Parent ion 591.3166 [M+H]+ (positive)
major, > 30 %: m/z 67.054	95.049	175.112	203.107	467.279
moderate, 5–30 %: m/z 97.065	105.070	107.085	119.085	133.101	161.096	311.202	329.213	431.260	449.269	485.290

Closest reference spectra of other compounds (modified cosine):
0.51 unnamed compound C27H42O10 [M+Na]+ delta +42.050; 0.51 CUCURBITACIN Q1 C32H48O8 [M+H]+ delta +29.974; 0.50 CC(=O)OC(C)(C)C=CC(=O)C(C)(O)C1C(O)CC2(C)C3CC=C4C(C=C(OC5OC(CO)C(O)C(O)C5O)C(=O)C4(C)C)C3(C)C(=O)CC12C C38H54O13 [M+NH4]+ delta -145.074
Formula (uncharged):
C32H46O10
Determine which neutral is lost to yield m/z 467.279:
C3H8O5
Compound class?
Lipids and lipid-like molecules > Prenol lipids > Triterpenoids
Molecular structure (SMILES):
CC(=O)OC(C)(C)C=CC(=O)C(C)(O)C1C(O)CC2(C)C3CC=C(C(C)(C)C(=O)O)C(CC(=O)O)C3(C)C(=O)CC12C
Instrument:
Orbitrap ID-X
Energy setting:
stepped or merged NCE 20/30/60
